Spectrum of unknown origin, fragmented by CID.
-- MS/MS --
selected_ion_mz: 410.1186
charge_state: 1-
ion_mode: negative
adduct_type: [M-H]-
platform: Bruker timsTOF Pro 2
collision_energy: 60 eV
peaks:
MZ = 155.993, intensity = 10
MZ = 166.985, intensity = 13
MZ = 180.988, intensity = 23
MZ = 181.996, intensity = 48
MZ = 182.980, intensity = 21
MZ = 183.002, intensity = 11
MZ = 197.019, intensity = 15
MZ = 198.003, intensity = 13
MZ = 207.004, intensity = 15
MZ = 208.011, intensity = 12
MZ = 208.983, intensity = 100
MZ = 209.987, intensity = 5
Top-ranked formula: C18H22FN3O5S
Resolved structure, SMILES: COc1cc(F)cc2sc(NC(=O)C3COCCN3C(=O)OC(C)(C)C)nc12
